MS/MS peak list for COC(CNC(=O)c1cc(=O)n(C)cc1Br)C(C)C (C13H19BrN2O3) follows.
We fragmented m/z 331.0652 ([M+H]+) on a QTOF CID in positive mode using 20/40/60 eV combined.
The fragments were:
S, >30%: m/z 185.9558 [C6H5BrNO+], 213.9507 [C7H5BrNO2+], 230.9768 [C7H8BrN2O2+], 242.9770 [C8H8BrN2O2+], 299.0393 [C12H16BrN2O2+], 331.0649 [C13H20BrN2O3+]
M, 5-30%: m/z 108.0448 [C6H6NO+], 152.0587 [C7H8N2O2+], 157.9611 [C5H5BrN+], 164.0586 [C8H8N2O2+], 186.9634 [C6H6BrNO+], 187.9710 [C6H7BrNO+]
